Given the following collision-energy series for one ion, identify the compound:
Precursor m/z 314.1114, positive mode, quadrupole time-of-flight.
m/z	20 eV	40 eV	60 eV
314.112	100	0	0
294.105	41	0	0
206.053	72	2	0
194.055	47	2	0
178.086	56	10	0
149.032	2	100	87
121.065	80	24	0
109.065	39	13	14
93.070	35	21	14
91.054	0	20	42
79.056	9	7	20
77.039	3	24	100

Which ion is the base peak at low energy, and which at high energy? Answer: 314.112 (C14H15F3N3O2+) and 77.039 (C6H5+), respectively.
1. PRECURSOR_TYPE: [M+H-H2O]+
2. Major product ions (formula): 294.105 C14H14F2N3O2+; 206.053 C7H7F3N3O+; 194.055 C6H7F3N3O+; 178.086 C10H12NO2+; 149.032 C5H4F3N2+; 121.065 C8H9O+; 109.065 C7H9O+; 93.070 C7H9+
3. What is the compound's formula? C14H16F3N3O3
4. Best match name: 6-{2-[3-(trifluoromethyl)-1H-pyrazol-1-yl]acetyl}-6-azaspiro[2.5]octane-1-carboxylic acid
5. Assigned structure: O=C(O)C1CC12CCN(C(=O)Cn1ccc(C(F)(F)F)n1)CC2
